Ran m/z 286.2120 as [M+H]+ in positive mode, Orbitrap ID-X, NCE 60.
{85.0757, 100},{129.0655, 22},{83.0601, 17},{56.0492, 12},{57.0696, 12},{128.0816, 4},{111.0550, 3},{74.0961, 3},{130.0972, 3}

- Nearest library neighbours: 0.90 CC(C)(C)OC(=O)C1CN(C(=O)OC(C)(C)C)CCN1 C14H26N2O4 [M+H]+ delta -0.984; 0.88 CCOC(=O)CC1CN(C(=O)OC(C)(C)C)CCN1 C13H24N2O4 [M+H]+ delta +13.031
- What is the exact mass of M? 285.2052
- Provide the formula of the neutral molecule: C14H27N3O3
- Unsaturation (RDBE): 3
- Structure, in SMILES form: CC(C)(C)NC(=O)C1CN(C(=O)OC(C)(C)C)CCN1
